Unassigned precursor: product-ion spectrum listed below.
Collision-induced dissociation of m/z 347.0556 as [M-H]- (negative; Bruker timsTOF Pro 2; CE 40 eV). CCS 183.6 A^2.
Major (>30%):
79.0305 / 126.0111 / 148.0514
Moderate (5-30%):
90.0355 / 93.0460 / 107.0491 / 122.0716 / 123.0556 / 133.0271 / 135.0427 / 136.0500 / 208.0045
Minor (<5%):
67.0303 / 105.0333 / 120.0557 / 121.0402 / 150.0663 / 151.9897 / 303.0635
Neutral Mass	348.0625
Precursor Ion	C15H12ClN4O4-
Fragments	148.0514 C7H6N3O-, 136.0500 C6H6N3O-, 126.0111 C6H5ClN-, 122.0716 C6H8N3-, 79.0305 C4H3N2-
Formula	C15H13ClN4O4
Rdbe	11
Groups	carboxylic acid; amide; benzene ring; aryl chloride
Smiles	CN(CC(=O)Nc1ccccc1Cl)C(=O)c1cnc(C(=O)O)cn1
